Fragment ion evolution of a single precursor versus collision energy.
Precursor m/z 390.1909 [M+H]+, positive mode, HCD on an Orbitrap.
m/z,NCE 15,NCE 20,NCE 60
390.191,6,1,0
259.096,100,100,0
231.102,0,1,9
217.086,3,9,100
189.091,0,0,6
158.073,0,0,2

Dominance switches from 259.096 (C15H15O4+) to 217.086 (C13H13O3+) across the collision energy range.
MS2 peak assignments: 259.096 C15H15O4+, 217.086 C13H13O3+. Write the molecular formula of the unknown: C21H27NO6. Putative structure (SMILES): COc1ccc2c(C)c(CCC(=O)NC(CC(C)C)C(=O)O)c(=O)oc2c1C. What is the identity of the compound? EiM07-28543.
